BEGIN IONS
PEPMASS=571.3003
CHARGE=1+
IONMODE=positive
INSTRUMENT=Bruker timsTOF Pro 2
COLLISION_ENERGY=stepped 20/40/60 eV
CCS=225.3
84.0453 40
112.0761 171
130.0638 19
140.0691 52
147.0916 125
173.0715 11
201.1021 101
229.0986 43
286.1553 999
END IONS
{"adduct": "[2M+H]+", "formula": "C16H19N3O2", "groups": "lactam, benzene ring", "smiles": "CCc1ccccc1-c1noc(C2CC(=O)N(CC)C2)n1"}
